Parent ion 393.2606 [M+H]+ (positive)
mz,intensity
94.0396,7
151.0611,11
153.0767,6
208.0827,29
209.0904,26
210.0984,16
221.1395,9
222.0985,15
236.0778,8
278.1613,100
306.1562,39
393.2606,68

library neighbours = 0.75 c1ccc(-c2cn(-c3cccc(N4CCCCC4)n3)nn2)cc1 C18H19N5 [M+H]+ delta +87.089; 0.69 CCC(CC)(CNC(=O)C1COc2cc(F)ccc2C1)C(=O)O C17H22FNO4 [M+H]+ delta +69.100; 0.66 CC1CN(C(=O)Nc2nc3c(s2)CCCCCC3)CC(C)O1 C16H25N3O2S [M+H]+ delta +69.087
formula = C19H32N6O3
fragments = 306.1562 C14H20N5O3+, 278.1613 C13H20N5O2+, 236.0778 C9H10N5O3+, 222.0985 C9H12N5O2+, 210.0984 C8H12N5O2+, 209.0904 C8H11N5O2+, 208.0827 C8H10N5O2+, 151.0611 C6H7N4O+
smiles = CC(C)CCNC(=O)Cn1c(NCCC(C)C)nc2c1c(=O)n(C)c(=O)n2C
instrument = Orbitrap ID-X
collision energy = stepped or merged NCE 20/30/60
